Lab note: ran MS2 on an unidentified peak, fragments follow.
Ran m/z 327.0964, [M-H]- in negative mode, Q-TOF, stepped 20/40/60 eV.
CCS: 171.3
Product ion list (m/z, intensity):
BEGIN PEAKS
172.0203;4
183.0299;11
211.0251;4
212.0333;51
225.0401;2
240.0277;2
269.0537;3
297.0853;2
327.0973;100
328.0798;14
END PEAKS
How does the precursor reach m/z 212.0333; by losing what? C5H9NO2. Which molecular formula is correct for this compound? C15H15F3N2O3. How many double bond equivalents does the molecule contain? 8. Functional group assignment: amide; alcohol; benzene ring; pyridine; trifluoromethyl. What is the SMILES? CN(C(=O)c1cc2ccc(C(F)(F)F)cc2[nH]c1=O)C(C)CO. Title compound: N-[(2S)-1-hydroxypropan-2-yl]-N-methyl-2-oxo-7-(trifluoromethyl)-1,2-dihydroquinoline-3-carboxamide.
